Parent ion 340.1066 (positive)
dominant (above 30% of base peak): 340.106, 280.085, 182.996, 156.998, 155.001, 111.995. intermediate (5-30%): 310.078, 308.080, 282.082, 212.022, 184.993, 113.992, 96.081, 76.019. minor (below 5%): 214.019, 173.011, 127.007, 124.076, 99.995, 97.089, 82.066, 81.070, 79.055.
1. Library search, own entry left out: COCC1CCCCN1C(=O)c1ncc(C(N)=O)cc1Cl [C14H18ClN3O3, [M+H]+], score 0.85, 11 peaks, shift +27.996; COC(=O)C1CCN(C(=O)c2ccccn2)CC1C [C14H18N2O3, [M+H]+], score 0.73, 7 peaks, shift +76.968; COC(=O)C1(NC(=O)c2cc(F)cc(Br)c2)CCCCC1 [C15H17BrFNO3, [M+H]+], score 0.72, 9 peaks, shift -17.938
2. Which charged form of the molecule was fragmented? [M+H]+
3. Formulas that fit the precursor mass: C15H18ClN3O4 (+2.2 ppm), C12H22Cl2F3NO2 (+4.0 ppm), C12H18FNO9 (+8.2 ppm); 72 CHNOPSFCl formulas within 10 ppm
4. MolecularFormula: C15H18ClN3O4
5. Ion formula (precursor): C15H19ClN3O4+
6. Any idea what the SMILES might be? COC(=O)C1CCN(C(=O)c2ncc(C(N)=O)cc2Cl)CC1C
7. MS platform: Bruker timsTOF Pro 2
8. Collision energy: 20/40/60 eV combined
9. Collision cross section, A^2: 175.7
